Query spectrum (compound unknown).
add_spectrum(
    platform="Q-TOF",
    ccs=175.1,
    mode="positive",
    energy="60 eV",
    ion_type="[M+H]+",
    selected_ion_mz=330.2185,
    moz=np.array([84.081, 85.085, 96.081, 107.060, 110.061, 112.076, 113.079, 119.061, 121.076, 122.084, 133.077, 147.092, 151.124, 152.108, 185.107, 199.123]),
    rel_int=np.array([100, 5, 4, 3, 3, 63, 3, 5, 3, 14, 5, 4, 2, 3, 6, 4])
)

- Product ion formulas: 185.107 C12H13N2+; 133.077 C8H9N2+; 122.084 C7H10N2+; 112.076 C6H10NO+; 84.081 C5H10N+
- What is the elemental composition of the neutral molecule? C19H27N3O2
- Structural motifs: amide, aniline nitrogen, benzene ring, piperidine
- Canonical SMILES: CCN(C)c1ccccc1NC(=O)C1CCCN(C(=O)C2CC2)C1
